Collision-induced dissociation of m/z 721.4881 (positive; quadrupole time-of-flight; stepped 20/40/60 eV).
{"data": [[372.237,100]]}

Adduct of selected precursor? [2M+Na]+
Neutral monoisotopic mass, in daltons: 349.2478
Which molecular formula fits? C18H31N5O2
Precursor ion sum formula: C36H62N10NaO4+
Peak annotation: 372.237 C18H31N5NaO2+
